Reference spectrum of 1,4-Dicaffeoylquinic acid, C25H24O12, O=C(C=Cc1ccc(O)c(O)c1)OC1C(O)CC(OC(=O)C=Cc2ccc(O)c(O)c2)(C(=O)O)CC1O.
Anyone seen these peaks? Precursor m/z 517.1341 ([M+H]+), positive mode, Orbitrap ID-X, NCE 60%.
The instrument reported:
163.039 | 100
145.028 | 29
135.044 | 39
117.033 | 14
107.049 | 3
89.038 | 10
